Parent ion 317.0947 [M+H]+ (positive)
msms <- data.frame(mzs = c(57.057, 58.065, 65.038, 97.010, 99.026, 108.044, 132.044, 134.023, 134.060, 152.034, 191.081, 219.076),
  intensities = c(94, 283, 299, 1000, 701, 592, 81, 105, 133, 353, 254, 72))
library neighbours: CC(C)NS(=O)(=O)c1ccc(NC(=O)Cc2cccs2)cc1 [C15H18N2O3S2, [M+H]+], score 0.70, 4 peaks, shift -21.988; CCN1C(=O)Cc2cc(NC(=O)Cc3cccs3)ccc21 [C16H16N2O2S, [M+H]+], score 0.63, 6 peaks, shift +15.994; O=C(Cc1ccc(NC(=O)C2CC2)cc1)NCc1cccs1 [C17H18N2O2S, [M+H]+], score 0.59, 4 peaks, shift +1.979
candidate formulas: C19H12F4 (-0.3 ppm), C17H9FN6 (+0.5 ppm), C10H19Cl2FN4O2 (+1.6 ppm), C16H16N2O3S (-2.3 ppm); 33 CHNOPSFCl formulas within 5 ppm
formula: C16H16N2O3S
smiles: CN1CCOc2ccc(NC(=O)Cc3cccs3)cc2C1=O
instrument: Orbitrap ID-X
collision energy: NCE 60
